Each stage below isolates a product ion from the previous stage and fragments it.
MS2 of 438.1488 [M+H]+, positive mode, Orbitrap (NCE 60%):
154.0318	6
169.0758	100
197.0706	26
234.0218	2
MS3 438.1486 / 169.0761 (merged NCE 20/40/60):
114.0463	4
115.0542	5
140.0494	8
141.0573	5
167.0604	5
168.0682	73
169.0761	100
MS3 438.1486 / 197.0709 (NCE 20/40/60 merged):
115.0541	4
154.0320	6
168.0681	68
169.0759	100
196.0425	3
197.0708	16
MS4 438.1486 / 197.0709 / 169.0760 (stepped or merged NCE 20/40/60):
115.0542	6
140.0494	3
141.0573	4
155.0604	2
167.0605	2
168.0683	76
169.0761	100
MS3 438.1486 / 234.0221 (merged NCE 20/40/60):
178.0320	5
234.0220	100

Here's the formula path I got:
C23H24N3O4S+, minus C12H15NO4S gives C11H9N2+
C23H24N3O4S+, minus C11H15NO3S gives C12H9N2O+, minus CO gives C11H9N2+
C23H24N3O4S+, minus C12H16N2O gives C11H8NO3S+
FORMULA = C23H23N3O4S
SMILES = C(=O)(OCC)c1c(NC(=O)CC2Nc3cccc4cccc(c34)NC2=O)sc(C)c1C
